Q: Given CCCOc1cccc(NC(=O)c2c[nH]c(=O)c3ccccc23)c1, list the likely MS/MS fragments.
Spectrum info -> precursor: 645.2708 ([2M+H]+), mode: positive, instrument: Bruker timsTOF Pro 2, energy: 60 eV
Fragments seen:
{92.050: 0.040 = C6H6N+ / 93.035: 0.031 = C6H5O+ / 110.061: 0.486 = C6H8NO+ / 144.045: 0.049 = C9H6NO+ / 146.061: 0.160 = C9H8NO+ / 152.108: 1.000 = C9H14NO+ / 153.090: 0.022 / 162.057: 0.020 = C9H8NO2+ / 172.040: 0.943 = C10H6NO2+ / 281.093: 0.316 = C16H13N2O3+}
